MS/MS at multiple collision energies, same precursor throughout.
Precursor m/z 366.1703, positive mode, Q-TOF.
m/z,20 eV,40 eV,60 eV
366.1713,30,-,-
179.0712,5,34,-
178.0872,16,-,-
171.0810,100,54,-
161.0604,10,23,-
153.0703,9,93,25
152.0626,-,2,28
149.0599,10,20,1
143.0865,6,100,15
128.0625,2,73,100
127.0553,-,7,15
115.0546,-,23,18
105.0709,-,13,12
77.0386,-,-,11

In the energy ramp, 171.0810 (C12H11O+) starts as the base peak and 128.0625 (C10H8+) ends as it.
Adduct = [M+H]+
Fragments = 179.0712 C10H11O3+; 178.0872 C10H12NO2+; 171.0810 C12H11O+; 161.0604 C10H9O2+; 153.0703 C12H9+; 152.0626 C12H8+; 149.0599 C9H9O2+; 143.0865 C11H11+
Formula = C22H23NO4
Smiles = COc1cc(C(=O)O)ccc1CCNC(=O)C1CC12CCc1ccccc12
